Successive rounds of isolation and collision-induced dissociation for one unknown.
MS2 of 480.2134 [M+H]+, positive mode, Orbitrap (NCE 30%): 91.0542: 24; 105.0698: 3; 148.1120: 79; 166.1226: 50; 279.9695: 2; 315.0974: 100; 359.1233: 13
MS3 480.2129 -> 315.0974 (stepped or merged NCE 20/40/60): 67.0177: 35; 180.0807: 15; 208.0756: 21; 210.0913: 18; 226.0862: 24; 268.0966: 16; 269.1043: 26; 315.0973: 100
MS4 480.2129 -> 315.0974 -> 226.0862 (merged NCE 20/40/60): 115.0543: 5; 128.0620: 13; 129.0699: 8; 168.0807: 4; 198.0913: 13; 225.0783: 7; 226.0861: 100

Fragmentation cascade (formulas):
C26H30N3O6+ -(C10H15NO)-> C16H15N2O5+ -(C2H3NO3)-> C14H12NO2+
Question: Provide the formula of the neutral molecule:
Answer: C26H29N3O6
Question: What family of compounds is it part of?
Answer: Hydropyridines
Question: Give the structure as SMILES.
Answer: COC(=O)C1=C(C)NC(C)=C(C(=O)OCCN(C)Cc2ccccc2)C1c1cccc([N+](=O)[O-])c1
Question: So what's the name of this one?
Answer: Nicardipine
